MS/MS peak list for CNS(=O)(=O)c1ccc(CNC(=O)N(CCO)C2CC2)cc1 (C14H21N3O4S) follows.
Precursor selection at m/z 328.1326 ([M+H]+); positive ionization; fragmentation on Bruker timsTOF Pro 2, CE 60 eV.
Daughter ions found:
               m/z relative abundance              label
========================================================
           77.0392                 39              C6H5+
           84.0812                774            C5H10N+
           91.0554                 65              C7H7+
          102.0918                558           C5H12NO+
          105.0577                 45             C7H7N+
          118.0664                 35             C8H8N+
          119.0743                 55
          120.0817               1000
CCS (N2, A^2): 177.9
